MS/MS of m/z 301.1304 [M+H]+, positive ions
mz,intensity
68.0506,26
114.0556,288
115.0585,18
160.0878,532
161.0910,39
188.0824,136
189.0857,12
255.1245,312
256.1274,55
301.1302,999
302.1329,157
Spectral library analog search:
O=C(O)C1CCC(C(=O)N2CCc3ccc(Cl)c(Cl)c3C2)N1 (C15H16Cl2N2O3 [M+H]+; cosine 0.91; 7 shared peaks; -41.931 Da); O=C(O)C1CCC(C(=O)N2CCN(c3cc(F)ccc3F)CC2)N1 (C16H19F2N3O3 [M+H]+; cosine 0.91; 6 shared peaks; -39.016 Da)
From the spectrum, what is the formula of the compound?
C15H16N4O3
Precursor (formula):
C15H17N4O3+
Label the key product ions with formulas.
255.1245 C14H15N4O+, 160.0878 C9H10N3+, 114.0556 C5H8NO2+
Which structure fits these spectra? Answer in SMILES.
O=C(O)C1CCC(C(=O)Nc2cnn(-c3ccccc3)c2)N1
Which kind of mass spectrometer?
Bruker timsTOF Pro 2
Which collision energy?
20 eV
CCS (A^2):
172.3
